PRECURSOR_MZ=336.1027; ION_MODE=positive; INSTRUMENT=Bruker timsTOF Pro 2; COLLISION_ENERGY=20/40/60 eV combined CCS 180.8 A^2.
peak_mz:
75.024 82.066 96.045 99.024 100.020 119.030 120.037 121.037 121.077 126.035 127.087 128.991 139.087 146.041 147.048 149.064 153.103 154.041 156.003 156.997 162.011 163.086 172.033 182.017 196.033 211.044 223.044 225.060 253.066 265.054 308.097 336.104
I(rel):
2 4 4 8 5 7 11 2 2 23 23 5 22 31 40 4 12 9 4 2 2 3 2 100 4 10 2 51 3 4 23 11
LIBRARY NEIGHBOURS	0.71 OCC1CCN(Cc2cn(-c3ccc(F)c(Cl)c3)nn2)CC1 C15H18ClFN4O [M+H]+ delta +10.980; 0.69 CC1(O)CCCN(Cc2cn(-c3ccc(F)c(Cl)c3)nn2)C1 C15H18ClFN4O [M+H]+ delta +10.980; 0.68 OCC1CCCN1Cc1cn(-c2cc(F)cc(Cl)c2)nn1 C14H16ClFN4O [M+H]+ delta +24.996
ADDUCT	[M+H]+
FORMULA	C15H15ClFN5O
PRECURSOR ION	C15H16ClFN5O+
FRAGMENTS	139.087 C7H11N2O+, 128.991 C6H3ClF+, 127.087 C6H11N2O+, 96.045 C5H6NO+
RDBE	10
GROUPS	tertiary amine, benzene ring, aryl fluoride, aryl chloride
SMILES	Cc1cc(CN(C)Cc2cn(-c3ccc(F)c(Cl)c3)nn2)no1
